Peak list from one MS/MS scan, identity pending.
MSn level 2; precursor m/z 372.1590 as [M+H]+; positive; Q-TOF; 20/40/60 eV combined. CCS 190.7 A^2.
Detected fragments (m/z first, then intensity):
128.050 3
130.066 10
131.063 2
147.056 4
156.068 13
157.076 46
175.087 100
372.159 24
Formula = C19H22ClN5O
Rdbe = 11
Groups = amide, aniline nitrogen, pyridine, piperazine, pyrrolidine, aryl chloride
Smiles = O=C(c1cccnc1N1CCCC1)N1CCN(c2ccncc2Cl)CC1
Name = 1-(3-chloropyridin-4-yl)-4-[2-(pyrrolidin-1-yl)pyridine-3-carbonyl]piperazine
